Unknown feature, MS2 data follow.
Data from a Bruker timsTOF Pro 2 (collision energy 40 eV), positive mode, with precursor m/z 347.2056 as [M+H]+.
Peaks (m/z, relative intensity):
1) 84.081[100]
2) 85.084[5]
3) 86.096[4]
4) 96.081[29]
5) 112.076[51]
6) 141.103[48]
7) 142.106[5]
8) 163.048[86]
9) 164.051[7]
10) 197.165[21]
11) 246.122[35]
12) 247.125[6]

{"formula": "C16H25F3N4O", "smiles": "CC(C)(C)NC(=O)C1CCCCN1Cc1nccn1CC(F)(F)F"}
